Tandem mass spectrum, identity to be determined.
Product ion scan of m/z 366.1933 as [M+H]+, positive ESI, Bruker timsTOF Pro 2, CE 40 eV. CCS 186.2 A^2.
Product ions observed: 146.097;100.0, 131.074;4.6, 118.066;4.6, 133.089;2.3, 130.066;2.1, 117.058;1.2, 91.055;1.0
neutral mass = 365.1852
formula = C20H23N5O2
groups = amide; aniline nitrogen; nitrile; benzene ring; piperazine
smiles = c1cccc2c1N(CC(=O)N1CCN(c3oc(C)nc3C#N)CC1)CCC2
